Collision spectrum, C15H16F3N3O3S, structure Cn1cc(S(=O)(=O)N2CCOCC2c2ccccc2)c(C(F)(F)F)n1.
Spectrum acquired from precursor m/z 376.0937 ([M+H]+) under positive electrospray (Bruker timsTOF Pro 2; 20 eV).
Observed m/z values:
mz = 163.099; relInt = 7; ion = C10H13NO+
mz = 212.995; relInt = 10; ion = C5H4F3N2O2S+
mz = 216.024; relInt = 5
mz = 236.031; relInt = 9
mz = 256.037; relInt = 100
